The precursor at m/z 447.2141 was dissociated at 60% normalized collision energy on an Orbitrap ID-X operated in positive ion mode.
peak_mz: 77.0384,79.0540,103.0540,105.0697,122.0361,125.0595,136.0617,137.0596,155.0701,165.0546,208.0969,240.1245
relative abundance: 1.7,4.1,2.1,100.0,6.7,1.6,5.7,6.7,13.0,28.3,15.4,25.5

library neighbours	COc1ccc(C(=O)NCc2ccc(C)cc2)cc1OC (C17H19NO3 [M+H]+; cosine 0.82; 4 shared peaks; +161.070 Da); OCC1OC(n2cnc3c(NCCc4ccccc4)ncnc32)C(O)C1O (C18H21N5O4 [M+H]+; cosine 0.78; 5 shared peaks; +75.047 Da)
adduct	[M+H]+
formula	C24H26N6O3
groups	amide; methoxy; benzene ring; pyrazole; pyrimidine
smiles	COc1cc(OC)cc(C(=O)NCCn2ncc3c(NCCc4ccccc4)ncnc32)c1
